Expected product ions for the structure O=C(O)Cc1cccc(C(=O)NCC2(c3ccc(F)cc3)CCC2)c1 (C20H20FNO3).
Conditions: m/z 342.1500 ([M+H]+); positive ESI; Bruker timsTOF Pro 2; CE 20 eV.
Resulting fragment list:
strong | 342.150 [C20H21FNO3+],180.066 [C9H10NO3+],163.039 [C9H7O3+],163.092 [C11H12F+]
medium | 109.045 [C7H6F+],134.060 [C8H8NO+]
Ion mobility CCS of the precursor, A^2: 181.7
